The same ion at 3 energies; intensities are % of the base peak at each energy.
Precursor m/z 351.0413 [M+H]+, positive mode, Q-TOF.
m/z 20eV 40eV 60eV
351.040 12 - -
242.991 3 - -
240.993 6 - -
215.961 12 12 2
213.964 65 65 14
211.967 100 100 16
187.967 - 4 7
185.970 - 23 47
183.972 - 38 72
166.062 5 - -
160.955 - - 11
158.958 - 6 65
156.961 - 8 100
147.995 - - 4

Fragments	211.967 C9H4Cl2NO+; 183.972 C8H4Cl2N+
Formula	C15H12Cl2N4O2
Smiles	O=C(NCc1nc(C2CC2)no1)c1[nH]c2ccc(Cl)cc2c1Cl
